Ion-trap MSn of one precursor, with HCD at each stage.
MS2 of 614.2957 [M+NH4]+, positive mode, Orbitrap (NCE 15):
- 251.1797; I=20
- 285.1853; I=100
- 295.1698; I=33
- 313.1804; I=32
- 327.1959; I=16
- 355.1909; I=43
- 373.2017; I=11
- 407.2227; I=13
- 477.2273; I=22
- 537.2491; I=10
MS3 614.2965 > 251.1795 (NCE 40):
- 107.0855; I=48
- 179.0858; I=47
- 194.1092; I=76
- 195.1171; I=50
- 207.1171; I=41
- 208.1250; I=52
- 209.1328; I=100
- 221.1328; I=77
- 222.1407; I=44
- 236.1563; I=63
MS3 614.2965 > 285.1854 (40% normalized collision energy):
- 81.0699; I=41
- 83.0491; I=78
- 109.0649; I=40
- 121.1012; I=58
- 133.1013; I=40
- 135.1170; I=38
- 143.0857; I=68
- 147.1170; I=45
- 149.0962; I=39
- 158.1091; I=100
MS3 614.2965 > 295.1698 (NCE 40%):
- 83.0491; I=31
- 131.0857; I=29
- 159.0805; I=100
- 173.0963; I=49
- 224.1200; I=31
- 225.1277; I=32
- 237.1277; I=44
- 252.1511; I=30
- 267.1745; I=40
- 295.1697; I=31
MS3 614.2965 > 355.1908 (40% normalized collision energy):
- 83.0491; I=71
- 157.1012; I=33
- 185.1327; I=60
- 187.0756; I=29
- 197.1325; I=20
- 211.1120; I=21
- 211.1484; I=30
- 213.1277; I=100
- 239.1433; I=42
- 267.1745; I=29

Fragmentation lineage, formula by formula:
C33H44NO10+ -(C11H17NO6)-> C22H27O4+
FORMULA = C33H40O10
SMILES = O(C(C)=O)C1C(C)=CC(=O)C(OC(C)=O)C(C)(C)C=CC(C)C(=O)C2(OC(C)=O)CC(C)C(OC(=O)c3ccccc3)C12
